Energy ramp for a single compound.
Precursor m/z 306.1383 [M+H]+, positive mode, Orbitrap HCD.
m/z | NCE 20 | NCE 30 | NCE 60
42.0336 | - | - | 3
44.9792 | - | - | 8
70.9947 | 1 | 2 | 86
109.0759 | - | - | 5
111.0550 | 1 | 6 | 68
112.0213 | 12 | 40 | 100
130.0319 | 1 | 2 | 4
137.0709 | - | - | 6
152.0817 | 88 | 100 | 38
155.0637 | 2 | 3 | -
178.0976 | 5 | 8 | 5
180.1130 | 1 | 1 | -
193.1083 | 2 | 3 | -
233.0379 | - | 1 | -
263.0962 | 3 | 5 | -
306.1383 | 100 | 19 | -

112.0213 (C5H6NS+) becomes the base peak at high energy, while 306.1383 (C14H20N5OS+) holds that role at low energy.
Fragments: 152.0817 C7H10N3O+, 112.0213 C5H6NS+, 111.0550 C5H7N2O+
Formula: C14H19N5OS
Smiles: C1CN(c2cc(OC)ncn2)CCN1Cc1csc(C)n1
